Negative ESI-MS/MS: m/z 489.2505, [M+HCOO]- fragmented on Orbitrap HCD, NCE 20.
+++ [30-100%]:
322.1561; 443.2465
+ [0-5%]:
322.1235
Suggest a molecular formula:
C27H32N4O2
Suggested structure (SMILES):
Cc1ccc(NC(=O)Cn2c(C(C)C)nc3c(c2=O)CN(Cc2ccccc2)CC3)cc1C
